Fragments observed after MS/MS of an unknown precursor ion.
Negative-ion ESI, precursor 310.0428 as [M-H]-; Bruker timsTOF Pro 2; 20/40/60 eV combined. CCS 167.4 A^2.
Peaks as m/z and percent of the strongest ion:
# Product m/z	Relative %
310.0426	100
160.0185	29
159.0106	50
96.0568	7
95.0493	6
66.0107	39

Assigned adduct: [M-H]-. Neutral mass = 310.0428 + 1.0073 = 311.0501 Da.
Taking C13H14ClN3O2S from the 70 candidates at 10 ppm (+1.8 ppm error, RDBE 8).
Going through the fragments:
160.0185 C4H6N3O2S-, loss of C9H7Cl
159.0106 C4H5N3O2S-, loss of C9H8Cl
96.0568 C4H6N3-, loss of C9H7ClO2S
66.0107 C2N3-, loss of C11H13ClO2S
Proposed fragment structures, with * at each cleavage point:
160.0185 *S(=O)(=O)c1nnc(CC)[nH]1
159.0106 *S(=O)(=O)c1nnc(CC)[nH]1
96.0568 *c1nnc(CC)[nH]1
66.0107 *c1nnc(*)[nH]1
Pretty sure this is CCc1nnc(S(=O)(=O)C2CCc3c(Cl)cccc32)[nH]1 - formula checks out as C13H14ClN3O2S.
